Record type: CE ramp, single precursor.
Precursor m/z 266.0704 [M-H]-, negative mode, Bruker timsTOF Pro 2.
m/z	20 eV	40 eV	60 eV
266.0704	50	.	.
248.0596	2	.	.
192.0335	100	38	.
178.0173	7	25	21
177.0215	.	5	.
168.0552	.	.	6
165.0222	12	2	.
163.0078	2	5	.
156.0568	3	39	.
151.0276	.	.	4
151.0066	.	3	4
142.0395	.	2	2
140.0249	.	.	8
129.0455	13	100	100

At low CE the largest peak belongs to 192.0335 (C9H7ClN3-); by high CE, 129.0455 (C8H5N2-) is largest.
Question: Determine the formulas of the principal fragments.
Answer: 192.0335 C9H7ClN3-; 178.0173 C8H5ClN3-; 165.0222 C8H6ClN2-; 156.0568 C9H6N3-; 129.0455 C8H5N2-
Question: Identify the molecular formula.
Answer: C12H14ClN3O2
Question: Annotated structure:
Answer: COCC(O)CNc1ccc2cc(Cl)cnc2n1
Question: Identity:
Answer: (2R)-1-[(6-chloro-1,8-naphthyridin-2-yl)amino]-3-methoxypropan-2-ol
